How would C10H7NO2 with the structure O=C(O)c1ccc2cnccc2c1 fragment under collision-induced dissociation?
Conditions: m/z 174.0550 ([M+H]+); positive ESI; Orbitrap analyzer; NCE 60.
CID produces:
53.0384|3%
77.0383|9%
91.0539|8%
95.0488|41%
102.0461|8%
103.0539|100%
117.0571|3%
118.0649|9%
128.0493|34%
129.0571|33%
130.0649|92%
146.0599|26%
161.0471|4%
174.0551|16%
